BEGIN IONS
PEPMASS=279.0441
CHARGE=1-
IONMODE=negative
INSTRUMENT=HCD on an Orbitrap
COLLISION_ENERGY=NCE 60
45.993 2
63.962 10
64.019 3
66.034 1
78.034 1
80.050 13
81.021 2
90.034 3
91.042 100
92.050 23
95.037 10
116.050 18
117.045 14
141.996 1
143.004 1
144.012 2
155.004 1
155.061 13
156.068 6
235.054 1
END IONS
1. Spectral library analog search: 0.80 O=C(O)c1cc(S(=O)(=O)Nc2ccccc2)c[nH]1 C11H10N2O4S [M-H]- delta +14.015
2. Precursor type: [M-H]-
3. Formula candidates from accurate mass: C12H12N2O4S (-1.4 ppm), C10H6F2N6O2 (-2.3 ppm), C9H10F2N2O6 (+2.4 ppm), C14H13ClO4 (+4.1 ppm), C7H15F3N2O2S2 (-4.7 ppm); 28 CHNOPSFCl formulas within 5 ppm
4. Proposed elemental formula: C12H12N2O4S
5. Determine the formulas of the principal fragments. 95.037 C5H5NO-; 92.050 C6H6N-; 91.042 C6H5N-; 80.050 C5H6N-; 63.962 O2S-
6. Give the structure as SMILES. Cn1cc(S(=O)(=O)Nc2ccccc2)cc1C(=O)O
